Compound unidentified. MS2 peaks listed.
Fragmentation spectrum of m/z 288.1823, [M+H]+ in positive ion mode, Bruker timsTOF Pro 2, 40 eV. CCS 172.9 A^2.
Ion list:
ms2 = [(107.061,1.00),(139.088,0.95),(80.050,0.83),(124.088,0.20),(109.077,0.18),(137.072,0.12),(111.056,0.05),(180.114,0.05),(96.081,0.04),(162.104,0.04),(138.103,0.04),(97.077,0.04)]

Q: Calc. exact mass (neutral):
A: 287.1746
Q: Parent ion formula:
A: C15H22N5O+
Q: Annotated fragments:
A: 139.088 C7H11N2O+; 124.088 C6H10N3+; 107.061 C6H7N2+
Q: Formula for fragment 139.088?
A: C7H11N2O+
Q: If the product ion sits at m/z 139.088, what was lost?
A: C8H11N3
Q: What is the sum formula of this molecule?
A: C15H21N5O
Q: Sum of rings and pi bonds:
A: 8
Q: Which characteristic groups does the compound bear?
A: tertiary amine, piperidine, pyrimidine
Q: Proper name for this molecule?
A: 2-methyl-5-{[(2S,3S)-2-methyl-3-(5-methyl-1,3,4-oxadiazol-2-yl)piperidin-1-yl]methyl}pyrimidine
Q: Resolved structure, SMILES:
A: Cc1ncc(CN2CCCC(c3nnc(C)o3)C2C)cn1
